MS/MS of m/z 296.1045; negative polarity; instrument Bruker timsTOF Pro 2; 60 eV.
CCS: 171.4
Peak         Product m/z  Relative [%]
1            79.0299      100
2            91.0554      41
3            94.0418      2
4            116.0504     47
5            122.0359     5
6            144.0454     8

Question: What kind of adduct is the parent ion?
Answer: [M-H]-
Question: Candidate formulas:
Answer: C16H15N3O3 (+1.5 ppm), C14H20NO4P (-4.1 ppm), C12H21ClFNO4 (-8.5 ppm); 33 CHNOPSFCl formulas within 10 ppm
Question: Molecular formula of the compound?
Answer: C16H15N3O3
Question: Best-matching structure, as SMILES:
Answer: c1cnc(C(=O)O)c(C(=O)NC2CCCc3ccccc32)n1
